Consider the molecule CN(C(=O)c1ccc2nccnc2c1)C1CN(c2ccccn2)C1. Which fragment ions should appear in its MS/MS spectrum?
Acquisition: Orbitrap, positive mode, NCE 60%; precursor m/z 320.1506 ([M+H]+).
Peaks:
78.034[5] "C5H4N+", 96.044[22] "C5H6NO+", 106.065[6] "C7H8N+", 107.060[14] "C6H7N2+", 110.060[3], 116.049[6] "C8H6N+", 118.052[4] "C7H6N2+", 132.068[9] "C8H8N2+", 133.076[100] "C8H9N2+", 134.060[11], 147.055[8], 151.087[7], 157.039[32] "C9H5N2O+", 157.051[9], 170.071[22] "C10H8N3+", 288.125[5] "C17H14N5+"
